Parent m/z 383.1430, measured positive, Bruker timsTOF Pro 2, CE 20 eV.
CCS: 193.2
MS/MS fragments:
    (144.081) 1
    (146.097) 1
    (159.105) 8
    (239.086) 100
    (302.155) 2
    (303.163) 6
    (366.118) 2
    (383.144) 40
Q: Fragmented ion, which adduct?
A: [M+H]+
Q: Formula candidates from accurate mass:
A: C21H22N2O3S (+1.6 ppm), C11H26ClF2N4O4P (+2.3 ppm), C8H19ClF4N10O (-2.8 ppm); 125 CHNOPSFCl formulas within 10 ppm
Q: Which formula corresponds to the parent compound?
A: C21H22N2O3S
Q: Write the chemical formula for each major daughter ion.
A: 303.163 C21H21NO+; 159.105 C11H13N+
Q: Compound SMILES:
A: c1cc(S(N)(=O)=O)cc2c1N(CCOc1cccc3ccccc13)C(C)C2
